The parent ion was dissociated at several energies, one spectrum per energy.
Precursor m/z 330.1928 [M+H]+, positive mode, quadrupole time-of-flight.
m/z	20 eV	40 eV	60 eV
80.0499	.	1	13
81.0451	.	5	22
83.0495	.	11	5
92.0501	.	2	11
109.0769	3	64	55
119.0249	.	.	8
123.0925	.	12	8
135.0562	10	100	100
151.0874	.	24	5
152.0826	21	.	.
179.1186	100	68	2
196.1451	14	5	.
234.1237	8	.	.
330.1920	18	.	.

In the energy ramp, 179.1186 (C10H15N2O+) starts as the base peak and 135.0562 (C7H7N2O+) ends as it.
1. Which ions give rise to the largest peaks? 196.1451 C10H18N3O+; 179.1186 C10H15N2O+; 152.0826 C7H10N3O+; 151.0874 C8H11N2O+; 135.0562 C7H7N2O+; 123.0925 C7H11N2+; 109.0769 C6H9N2+; 92.0501 C6H6N+
2. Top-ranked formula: C17H23N5O2
3. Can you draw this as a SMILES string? CCn1cc(C2OCCCC2NC(=O)Nc2cncc(C)c2)cn1
